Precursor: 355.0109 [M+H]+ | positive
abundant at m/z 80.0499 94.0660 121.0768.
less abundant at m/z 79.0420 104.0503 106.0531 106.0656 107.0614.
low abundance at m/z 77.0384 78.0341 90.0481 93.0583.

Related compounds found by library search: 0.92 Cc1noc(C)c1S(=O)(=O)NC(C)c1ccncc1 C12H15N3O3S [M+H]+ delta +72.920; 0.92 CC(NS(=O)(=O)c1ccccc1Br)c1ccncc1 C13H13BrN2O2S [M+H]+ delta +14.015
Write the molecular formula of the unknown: C14H15BrN2O2S
Ion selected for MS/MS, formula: C14H16BrN2O2S+
Fragment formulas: 121.0768 C7H9N2+, 94.0660 C6H8N+, 80.0499 C5H6N+
What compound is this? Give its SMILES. Cc1cc(Br)cc(S(=O)(=O)NC(C)c2ccncc2)c1
Q: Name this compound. 3-bromo-5-methyl-N-[1-(pyridin-4-yl)ethyl]benzene-1-sulfonamide
Instrument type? Bruker timsTOF Pro 2
CE: 60 eV
Collision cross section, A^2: 178.4
